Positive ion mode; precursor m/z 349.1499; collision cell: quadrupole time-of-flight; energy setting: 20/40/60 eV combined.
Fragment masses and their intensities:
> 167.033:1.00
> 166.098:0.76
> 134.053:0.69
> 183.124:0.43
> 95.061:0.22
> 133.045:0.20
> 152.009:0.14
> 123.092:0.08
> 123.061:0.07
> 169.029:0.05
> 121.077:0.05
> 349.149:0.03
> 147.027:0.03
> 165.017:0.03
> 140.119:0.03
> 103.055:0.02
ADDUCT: [M+H]+
PRECURSOR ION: C17H22FN4OS+
FRAGMENTS: 167.033 C9H8FS+; 166.098 C8H12N3O+; 134.053 C9H7F+
FORMULA: C17H21FN4OS
RDBE: 9
SMILES: Cc1[nH]ncc1CCCNC(=O)NC1CCSc2c(F)cccc21
